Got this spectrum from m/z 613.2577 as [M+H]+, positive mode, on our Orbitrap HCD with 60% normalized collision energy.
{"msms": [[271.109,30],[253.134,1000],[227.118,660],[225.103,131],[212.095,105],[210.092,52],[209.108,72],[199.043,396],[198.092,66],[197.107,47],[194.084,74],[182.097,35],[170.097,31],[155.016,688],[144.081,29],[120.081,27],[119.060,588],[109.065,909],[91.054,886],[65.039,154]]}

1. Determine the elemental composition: C32H40N2O8S
2. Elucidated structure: Cc1ccc(S(=O)(=O)OCCOCCOCCOc2ccc(C=Cc3ccc(N(C)C(=O)OC(C)(C)C)cc3)cn2)cc1
